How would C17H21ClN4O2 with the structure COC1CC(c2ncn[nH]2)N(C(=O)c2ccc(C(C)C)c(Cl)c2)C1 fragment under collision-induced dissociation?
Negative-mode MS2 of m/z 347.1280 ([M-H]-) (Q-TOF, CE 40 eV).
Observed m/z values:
81.0322(7), 92.0250(6), 106.0406(100), 108.0561(14), 118.0405(67), 123.0435(6), 133.0516(26), 134.0345(5), 135.0430(18), 138.0656(9), 150.0668(25), 161.0468(12), 178.0432(31), 196.0536(41), 198.0932(4), 226.0998(4), 248.0701(4), 313.0880(4), 315.1030(15), 315.1169(3)
CCS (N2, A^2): 189.3
